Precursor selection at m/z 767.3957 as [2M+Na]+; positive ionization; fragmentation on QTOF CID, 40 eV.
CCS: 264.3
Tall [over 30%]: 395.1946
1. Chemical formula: C21H28N2O4
